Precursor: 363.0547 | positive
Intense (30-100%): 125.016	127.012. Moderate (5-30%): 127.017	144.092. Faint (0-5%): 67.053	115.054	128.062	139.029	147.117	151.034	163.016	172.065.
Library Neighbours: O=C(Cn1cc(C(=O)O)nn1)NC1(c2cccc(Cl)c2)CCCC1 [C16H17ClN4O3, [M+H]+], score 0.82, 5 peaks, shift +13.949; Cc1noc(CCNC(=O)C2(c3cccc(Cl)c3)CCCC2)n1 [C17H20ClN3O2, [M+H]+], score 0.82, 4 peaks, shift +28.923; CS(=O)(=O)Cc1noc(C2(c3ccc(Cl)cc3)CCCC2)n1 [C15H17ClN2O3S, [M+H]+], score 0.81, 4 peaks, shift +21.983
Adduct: [M+Na]+
Formula: C15H17ClN2O3S
Precursor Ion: C15H17ClN2NaO3S+
Name: N-[(4-chlorophenyl)(cyclobutyl)methyl]-1-(1,2-oxazol-3-yl)methanesulfonamide
Smiles: O=S(=O)(Cc1ccon1)NC(c1ccc(Cl)cc1)C1CCC1
Instrument: Bruker timsTOF Pro 2
Collision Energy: 40 eV
Ccs: 182.6
